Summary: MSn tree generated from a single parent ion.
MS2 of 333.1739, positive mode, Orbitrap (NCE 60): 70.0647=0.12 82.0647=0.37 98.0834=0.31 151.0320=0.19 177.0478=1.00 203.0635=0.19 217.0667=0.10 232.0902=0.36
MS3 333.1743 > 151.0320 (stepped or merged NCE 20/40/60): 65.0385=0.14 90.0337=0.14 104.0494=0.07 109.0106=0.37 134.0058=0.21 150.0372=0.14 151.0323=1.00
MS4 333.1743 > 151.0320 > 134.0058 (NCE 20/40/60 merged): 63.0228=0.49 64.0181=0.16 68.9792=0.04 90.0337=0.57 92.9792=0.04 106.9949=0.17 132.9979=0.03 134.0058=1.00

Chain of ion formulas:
C17H25N4OS+ -(C10H18N2O)-> C7H7N2S+ -(H3N)-> C7H4NS+
adduct: [M+H]+
formula: C17H24N4OS
smiles: c12ccccc1c(N1CCN(CC(=O)NC(C)(C)C)CC1)ns2
